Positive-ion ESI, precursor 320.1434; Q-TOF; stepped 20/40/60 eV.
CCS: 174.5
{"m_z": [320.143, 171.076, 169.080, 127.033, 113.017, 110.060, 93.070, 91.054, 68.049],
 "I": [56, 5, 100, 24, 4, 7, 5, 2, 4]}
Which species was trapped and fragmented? [M+H]+. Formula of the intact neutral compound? C16H21N3O2S. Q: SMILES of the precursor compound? Cc1noc(C)c1CCC(=O)Nc1nc2c(s1)CC(C)CC2.
